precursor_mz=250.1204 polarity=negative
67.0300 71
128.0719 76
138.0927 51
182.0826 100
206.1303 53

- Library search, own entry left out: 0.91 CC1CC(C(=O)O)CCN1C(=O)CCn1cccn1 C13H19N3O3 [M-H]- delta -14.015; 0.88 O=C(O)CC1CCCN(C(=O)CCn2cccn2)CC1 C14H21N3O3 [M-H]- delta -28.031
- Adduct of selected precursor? [M-H]-
- If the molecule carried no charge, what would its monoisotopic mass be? 251.1270
- Based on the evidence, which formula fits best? C12H17N3O3
- Note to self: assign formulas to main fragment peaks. 206.1303 C11H16N3O-, 182.0826 C9H12NO3-, 138.0927 C8H12NO-, 128.0719 C6H10NO2-, 67.0300 C3H3N2-
- Rings/DBs: 6
- Structure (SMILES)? O=C(O)CC1CCCN1C(=O)CCn1cccn1
- Instrument: Orbitrap ID-X
- Which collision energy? NCE 20
